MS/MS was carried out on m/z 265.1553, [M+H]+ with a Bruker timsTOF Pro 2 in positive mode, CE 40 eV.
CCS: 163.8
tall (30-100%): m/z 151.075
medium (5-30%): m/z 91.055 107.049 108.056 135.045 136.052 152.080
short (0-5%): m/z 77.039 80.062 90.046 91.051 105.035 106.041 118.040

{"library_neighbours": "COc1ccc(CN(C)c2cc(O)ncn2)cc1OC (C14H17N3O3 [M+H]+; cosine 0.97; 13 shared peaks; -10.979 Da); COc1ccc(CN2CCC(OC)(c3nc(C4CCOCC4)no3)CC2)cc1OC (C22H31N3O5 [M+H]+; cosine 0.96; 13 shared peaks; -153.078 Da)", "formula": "C14H20N2O3", "fragments": "151.075 C9H11O2+, 136.052 C8H8O2+, 135.045 C8H7O2+, 107.049 C7H7O+, 91.055 C7H7+", "smiles": "COc1ccc(CNC(=O)NCC2CC2)cc1OC"}
